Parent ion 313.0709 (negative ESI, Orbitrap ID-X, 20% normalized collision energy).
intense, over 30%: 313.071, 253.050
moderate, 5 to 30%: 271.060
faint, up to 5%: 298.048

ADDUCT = [M-H]-
FORMULA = C17H14O6
FRAGMENTS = 271.060 C15H11O5-; 253.050 C15H9O4-
NP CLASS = Shikimates and Phenylpropanoids > Flavonoids > Dihydroflavonols
SMILES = c12cc(O)cc(O)c1C(=O)C(OC(C)=O)C(c1ccccc1)O2
REPORTED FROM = Populus yunnanensis, Populus tristis, Populus trichocarpa, Populus szechuanica, among others
